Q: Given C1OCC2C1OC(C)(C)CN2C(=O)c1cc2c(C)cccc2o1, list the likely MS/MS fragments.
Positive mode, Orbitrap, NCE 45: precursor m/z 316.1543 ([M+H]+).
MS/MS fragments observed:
- intense, >30%: 159.0440 [C10H7O2+]
- moderate, 5-30%: 145.0648 187.1118 316.1543 [C18H22NO4+]
- faint, <5%: 103.0542 [C8H7+] 159.1167 173.0962
